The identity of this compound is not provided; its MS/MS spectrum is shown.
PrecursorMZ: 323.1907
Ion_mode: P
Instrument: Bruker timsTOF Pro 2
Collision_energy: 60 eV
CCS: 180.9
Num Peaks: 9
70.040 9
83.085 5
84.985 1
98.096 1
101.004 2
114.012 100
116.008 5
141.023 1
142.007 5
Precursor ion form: [M+H]+. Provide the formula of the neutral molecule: C16H26N4OS. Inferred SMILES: O=C(CSc1nnc[nH]1)N(C1CCCCC1)C1CCCCC1.
